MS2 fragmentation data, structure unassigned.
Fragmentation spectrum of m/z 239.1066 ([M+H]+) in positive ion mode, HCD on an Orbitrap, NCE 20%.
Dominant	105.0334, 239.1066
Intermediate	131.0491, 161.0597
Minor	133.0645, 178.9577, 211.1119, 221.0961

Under [M+H]+, neutral M equals 239.1066 - 1.0073 = 238.0993 Da.
9 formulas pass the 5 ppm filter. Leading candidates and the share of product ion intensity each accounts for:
C16H14O2 -0.2 ppm, 99%
C7H16FN4O2P -0.7 ppm, 57%
C6H12F2N6O2 +1.4 ppm, 95%
C8H16ClFN4O -1.4 ppm, 20%
We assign C16H14O2, which fits the MS/MS peaks best (-0.2 ppm; RDBE = 10).
So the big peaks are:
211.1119 C15H15O+, loss of carbon monoxide (CO)
161.0597 C10H9O2+, loss of benzene (C6H6)
131.0491 C9H7O+, loss of C7H8O
105.0334 C7H5O+, loss of C9H10O; benzoyl
Which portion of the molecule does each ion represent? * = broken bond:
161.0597 *C(=O)C=Cc1ccc(OC)cc1
131.0491 *C=CC(=O)c1ccccc1
105.0334 *C(=O)c1ccccc1
These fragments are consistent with 4-Methoxychalcone, C16H14O2 (COc1ccc(C=CC(=O)c2ccccc2)cc1).
Heads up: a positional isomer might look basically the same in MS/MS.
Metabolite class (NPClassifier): Shikimates and Phenylpropanoids / Flavonoids / Chalcones
Known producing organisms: Ficus lyrata
